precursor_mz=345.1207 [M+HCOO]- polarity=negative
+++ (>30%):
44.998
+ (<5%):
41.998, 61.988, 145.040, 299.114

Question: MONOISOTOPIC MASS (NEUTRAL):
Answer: 300.1222
Question: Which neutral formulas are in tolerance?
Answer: C15H16N4O3 (+0.9 ppm), C10H19F3N4OS (-2.2 ppm), C10H17ClN8O (+3.7 ppm), C9H17N8O2P (+4.3 ppm); 17 CHNOPSFCl formulas within 5 ppm
Question: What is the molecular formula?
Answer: C15H16N4O3
Question: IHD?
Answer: 10
Question: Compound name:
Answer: N-ethyl-1-(5-phenyl-1,3,4-oxadiazole-2-carbonyl)azetidine-3-carboxamide
Question: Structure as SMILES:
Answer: CCNC(=O)C1CN(C(=O)c2nnc(-c3ccccc3)o2)C1
Question: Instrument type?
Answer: Orbitrap ID-X
Question: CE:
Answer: NCE 20
